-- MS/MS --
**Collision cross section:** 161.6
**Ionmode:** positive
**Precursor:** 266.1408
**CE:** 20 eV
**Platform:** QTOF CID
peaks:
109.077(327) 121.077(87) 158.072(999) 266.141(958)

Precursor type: [M+H]+. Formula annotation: C15H15N5. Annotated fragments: 158.072 C9H8N3+, 121.077 C7H9N2+, 109.077 C6H9N2+. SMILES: Cn1cnc2c1CCN(c1ncnc3ccccc13)C2.
